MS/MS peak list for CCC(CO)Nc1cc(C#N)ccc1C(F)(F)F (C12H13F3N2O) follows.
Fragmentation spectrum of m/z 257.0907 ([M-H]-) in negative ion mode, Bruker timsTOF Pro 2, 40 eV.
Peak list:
68.9962,38
150.0177,95
167.0629,180
170.0232,217
172.0439,999
182.0484,51
185.0324,159
187.0679,196
CCS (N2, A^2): 149.3
